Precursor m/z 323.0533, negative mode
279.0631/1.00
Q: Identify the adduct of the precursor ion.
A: [M-H]-
Q: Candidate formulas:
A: C22H12OS (-1.0 ppm), C14H16N2O3S2 (+1.1 ppm), C16H17ClO3S (+5.8 ppm); 94 CHNOPSFCl formulas within 10 ppm
Q: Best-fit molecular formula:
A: C14H16N2O3S2
Q: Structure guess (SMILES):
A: CCC(C)(NC(=O)c1ccc(C(=O)O)s1)c1nc(C)cs1
Q: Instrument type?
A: Bruker timsTOF Pro 2
Q: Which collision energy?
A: 20 eV
Q: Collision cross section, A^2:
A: 197.1
